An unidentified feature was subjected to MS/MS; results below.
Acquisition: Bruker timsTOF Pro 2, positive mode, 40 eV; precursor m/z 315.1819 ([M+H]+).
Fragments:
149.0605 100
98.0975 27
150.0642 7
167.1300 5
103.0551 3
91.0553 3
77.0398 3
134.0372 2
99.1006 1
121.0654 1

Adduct [M+H]+ -> M = 315.1819 - 1.0073 = 314.1746 Da
Against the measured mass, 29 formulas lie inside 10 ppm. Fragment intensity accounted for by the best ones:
C10H22N10S -1.1 ppm, 99%
C17H22N4O2 +1.1 ppm, 99%
C14H23FN4O3 -2.5 ppm, 99%
C12H23ClN8 +3.8 ppm, 99%
C14H26N4O2S -9.6 ppm, 99%
Both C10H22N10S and C17H22N4O2 rationalize the MS/MS pattern to the same extent, and the correct formula is C17H22N4O2 (+1.1 ppm, RDBE 9).
Peak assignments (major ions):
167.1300 C8H15N4+, loss of C9H8O2
149.0605 C9H9O2+, loss of C8H14N4
103.0551 C8H7+, loss of C9H16N4O2
98.0975 C6H12N+, loss of C11H11N3O2
With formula C17H22N4O2, the structure that explains the spectrum is CCc1ccc(C(=O)N2CCC(Cn3cncn3)CC2)c(O)c1.
